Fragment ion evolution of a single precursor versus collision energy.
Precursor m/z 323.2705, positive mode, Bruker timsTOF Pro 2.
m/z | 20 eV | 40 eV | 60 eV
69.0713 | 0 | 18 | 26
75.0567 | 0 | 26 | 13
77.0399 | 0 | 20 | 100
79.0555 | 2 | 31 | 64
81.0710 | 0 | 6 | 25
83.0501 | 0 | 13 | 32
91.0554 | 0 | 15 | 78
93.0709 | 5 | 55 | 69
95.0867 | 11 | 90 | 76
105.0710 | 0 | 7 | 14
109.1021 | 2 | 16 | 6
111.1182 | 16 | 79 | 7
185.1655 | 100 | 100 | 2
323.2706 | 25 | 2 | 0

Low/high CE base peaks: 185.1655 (C10H21N2O+) / 77.0399 (C6H5+).
What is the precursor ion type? [M+H]+. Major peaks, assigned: 185.1655 C10H21N2O+, 111.1182 C8H15+, 109.1021 C8H13+, 105.0710 C8H9+, 95.0867 C7H11+, 93.0709 C7H9+, 91.0554 C7H7+, 83.0501 C5H7O+. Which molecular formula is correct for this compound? C19H34N2O2. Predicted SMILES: CCC1CCC(N(C)C(=O)NC(C2CCOCC2)C2CC2)CC1.
